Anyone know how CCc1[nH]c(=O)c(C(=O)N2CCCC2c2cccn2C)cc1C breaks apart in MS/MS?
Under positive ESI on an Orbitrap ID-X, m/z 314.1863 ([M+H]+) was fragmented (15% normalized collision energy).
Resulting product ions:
[233.129, 100][C13H17N2O2+] [134.096, 21][C9H12N+] [164.071, 12][C9H10NO2+]
